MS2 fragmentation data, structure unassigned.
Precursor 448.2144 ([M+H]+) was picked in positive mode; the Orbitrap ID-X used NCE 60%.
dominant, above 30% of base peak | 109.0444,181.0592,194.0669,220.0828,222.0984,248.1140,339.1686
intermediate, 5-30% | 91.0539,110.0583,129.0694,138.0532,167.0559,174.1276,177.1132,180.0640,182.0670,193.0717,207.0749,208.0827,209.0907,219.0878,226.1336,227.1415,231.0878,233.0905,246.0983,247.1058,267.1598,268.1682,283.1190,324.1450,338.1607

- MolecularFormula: C25H26FN5O2
- What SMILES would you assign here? Cn1c(=O)[nH]c(=O)c2c1nc(N1CCC(Cc3ccccc3)CC1)n2Cc1ccccc1F
